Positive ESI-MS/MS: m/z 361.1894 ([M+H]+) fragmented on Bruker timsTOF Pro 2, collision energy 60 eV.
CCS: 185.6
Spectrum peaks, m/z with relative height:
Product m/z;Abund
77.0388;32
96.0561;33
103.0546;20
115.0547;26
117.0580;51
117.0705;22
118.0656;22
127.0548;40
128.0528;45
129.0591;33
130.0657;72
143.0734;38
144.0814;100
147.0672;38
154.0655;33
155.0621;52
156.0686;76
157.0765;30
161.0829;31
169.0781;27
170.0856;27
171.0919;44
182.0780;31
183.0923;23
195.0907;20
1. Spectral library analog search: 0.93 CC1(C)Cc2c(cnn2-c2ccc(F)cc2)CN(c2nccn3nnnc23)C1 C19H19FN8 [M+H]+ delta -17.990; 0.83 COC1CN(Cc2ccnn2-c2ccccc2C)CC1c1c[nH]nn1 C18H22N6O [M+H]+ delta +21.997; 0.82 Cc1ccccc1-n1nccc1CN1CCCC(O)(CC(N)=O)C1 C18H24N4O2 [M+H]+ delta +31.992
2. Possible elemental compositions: C19H20N8 (+2.9 ppm), C18H27F3N2S (-7.2 ppm), C17H30Cl2N4 (-7.3 ppm); 57 CHNOPSFCl formulas within 10 ppm
3. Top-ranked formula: C19H20N8
4. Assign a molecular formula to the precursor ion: C19H21N8+
5. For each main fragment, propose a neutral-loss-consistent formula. 156.0686 C10H8N2+; 155.0621 C10H7N2+; 130.0657 C9H8N+
6. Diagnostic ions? 77.0388 = phenyl
7. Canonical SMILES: CC1(C)Cc2c(cnn2-c2ccccc2)CN(c2nccn3nnnc23)C1
